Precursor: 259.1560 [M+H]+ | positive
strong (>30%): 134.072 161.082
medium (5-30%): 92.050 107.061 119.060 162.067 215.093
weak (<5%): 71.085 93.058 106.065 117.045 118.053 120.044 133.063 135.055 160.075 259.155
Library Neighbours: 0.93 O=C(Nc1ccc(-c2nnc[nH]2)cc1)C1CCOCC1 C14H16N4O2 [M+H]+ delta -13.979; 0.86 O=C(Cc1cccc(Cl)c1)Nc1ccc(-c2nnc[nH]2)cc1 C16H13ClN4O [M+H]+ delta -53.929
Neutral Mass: 258.1481
Formula: C14H18N4O
Fragments: 215.093 C11H11N4O+; 161.082 C8H9N4+; 160.075 C10H10NO+; 92.050 C6H6N+
Groups: amide, benzene ring
Smiles: CCC(CC)C(=O)Nc1ccc(-c2nnc[nH]2)cc1
Instrument: Bruker timsTOF Pro 2
Collision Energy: 40 eV
Ccs: 170.6
